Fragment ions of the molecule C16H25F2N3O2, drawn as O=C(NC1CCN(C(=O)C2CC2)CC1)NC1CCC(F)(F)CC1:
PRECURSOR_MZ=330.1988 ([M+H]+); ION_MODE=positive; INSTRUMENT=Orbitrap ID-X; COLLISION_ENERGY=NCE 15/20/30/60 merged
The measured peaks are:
69.0336 (30, C4H5O+), 84.0810 (45, C5H10N+), 99.0607 (13, C6H8F+), 136.0933 (12, C6H12F2N+), 152.1070 (20, C9H14NO+), 169.1336 (100, C9H17N2O+), 195.1128 (33, C10H15N2O2+), 330.1987 (16, C16H26F2N3O2+)
